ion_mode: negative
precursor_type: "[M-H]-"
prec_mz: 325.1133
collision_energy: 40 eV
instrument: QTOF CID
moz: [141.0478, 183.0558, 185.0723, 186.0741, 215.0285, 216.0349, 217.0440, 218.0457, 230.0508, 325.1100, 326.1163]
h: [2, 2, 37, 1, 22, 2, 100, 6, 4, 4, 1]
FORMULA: C17H18N4OS
SMILES: c1ccccc1-c1[nH]c(SCCCc2cn[nH]c2)nc(=O)c1C
